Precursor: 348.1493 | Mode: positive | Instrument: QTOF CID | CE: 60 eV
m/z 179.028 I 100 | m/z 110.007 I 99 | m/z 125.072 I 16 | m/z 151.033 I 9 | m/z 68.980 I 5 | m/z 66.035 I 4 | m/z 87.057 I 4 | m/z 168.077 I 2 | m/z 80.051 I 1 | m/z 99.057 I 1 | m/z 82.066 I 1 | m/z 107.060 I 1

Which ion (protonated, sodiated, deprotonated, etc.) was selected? [M+H]+
Neutral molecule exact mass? 347.1416
What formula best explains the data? C16H21N5O2S
Fragment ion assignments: 179.028 C8H7N2OS+, 151.033 C7H7N2S+, 125.072 C6H9N2O+, 87.057 C3H7N2O+, 66.035 C4H4N+
Detected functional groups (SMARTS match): amide, urea, piperidine, thiophene, pyrazole
Canonical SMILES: Cc1nn(C)c2sc(C(=O)N3CCC(N4CCNC4=O)CC3)cc12
